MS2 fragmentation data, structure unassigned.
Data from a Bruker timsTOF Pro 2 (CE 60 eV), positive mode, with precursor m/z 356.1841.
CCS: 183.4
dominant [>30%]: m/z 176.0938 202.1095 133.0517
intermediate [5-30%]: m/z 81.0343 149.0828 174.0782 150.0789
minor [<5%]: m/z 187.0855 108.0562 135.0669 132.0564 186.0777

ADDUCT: [M+H]+
FORMULA: C17H21N7O2
NAME: N-[(furan-2-yl)methyl]-2-(4-{1-methyl-1H-pyrazolo[3,4-d]pyrimidin-4-yl}piperazin-1-yl)acetamide
SMILES: Cn1ncc2c(N3CCN(CC(=O)NCc4ccco4)CC3)ncnc21
